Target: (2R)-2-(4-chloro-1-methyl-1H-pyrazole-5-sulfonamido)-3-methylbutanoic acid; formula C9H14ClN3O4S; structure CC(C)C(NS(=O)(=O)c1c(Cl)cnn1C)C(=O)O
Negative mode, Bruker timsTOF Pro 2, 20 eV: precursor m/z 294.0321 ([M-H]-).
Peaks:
+++, >30%	294.0323 [C9H13ClN3O4S-],193.9800 [C4H5ClN3O2S-],178.9687 [C4H4ClN2O2S-]
++, 5-30%	115.0063 [C4H4ClN2-]
+, <5%	87.9949
